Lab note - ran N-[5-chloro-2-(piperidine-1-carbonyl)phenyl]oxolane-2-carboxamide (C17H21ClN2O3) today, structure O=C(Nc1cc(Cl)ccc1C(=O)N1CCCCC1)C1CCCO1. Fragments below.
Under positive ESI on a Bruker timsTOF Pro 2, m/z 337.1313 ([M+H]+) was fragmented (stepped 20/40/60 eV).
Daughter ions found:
(252.043 87) C12H11ClNO3+, (234.032 3) C12H9ClNO2+, (206.037 5) C11H9ClNO+, (182.000 5) C8H5ClNO2+, (166.005 3) C8H5ClNO+
(154.006 9) C7H5ClNO+, (126.011 3) C6H5ClN+, (86.097 100) C5H12N+, (71.050 33) C4H7O+
Ion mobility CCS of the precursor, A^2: 178.1
